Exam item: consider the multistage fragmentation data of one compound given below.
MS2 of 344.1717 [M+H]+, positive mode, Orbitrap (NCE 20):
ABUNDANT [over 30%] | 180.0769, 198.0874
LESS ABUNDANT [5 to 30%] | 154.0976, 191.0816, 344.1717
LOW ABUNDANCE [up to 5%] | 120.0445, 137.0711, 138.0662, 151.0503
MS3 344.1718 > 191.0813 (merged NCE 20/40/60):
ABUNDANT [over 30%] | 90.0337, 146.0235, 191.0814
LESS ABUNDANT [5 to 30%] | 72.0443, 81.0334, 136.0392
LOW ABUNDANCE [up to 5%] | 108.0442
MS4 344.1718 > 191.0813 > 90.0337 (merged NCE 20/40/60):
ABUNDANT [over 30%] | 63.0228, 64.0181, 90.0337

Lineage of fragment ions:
C17H22N5O3+ -(C7H11N3O)-> C10H11N2O2+ -(C4H7NO2)-> C6H4N+
1. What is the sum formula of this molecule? C17H21N5O3
2. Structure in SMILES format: c1(C2CCN(C(=O)Nc3ccc(C(=O)N(C)C)cc3)C2)noc(C)n1
